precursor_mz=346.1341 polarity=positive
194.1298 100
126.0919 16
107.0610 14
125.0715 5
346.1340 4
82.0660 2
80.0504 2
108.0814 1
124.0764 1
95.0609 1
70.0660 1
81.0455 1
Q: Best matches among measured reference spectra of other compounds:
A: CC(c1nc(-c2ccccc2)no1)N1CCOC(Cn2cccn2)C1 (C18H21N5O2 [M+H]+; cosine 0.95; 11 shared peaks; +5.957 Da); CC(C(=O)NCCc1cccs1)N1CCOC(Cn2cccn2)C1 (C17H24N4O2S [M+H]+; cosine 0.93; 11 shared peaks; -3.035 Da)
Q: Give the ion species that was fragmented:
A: [M+H]+
Q: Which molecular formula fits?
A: C16H19N5O2S
Q: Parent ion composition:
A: C16H20N5O2S+
Q: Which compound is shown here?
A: 2-[(1H-pyrazol-1-yl)methyl]-4-{1-[3-(thiophen-2-yl)-1,2,4-oxadiazol-5-yl]ethyl}morpholine
Q: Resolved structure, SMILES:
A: CC(c1nc(-c2cccs2)no1)N1CCOC(Cn2cccn2)C1
Q: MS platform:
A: Bruker timsTOF Pro 2
Q: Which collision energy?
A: stepped 20/40/60 eV
Q: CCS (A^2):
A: 177.3
